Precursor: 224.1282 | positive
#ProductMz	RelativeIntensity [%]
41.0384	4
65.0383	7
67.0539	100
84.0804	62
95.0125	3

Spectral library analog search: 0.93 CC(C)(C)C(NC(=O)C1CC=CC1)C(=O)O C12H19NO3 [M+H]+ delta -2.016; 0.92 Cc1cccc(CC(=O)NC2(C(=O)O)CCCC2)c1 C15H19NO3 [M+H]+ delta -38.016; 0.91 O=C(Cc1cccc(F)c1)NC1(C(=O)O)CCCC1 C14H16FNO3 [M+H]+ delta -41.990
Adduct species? [M+H]+
Possible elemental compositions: C12H17NO3 (+0.4 ppm), C7H18ClN5O (+4.2 ppm), C9H18FNO4 (-4.8 ppm); 5 CHNOPSFCl formulas within 5 ppm
Deduce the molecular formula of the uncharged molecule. C12H17NO3
Identify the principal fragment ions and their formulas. 95.0125 C5H3O2+; 84.0804 C5H10N+; 67.0539 C5H7+; 65.0383 C5H5+; 41.0384 C3H5+
Which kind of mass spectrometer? Orbitrap ID-X
Energy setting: 60% (normalized)
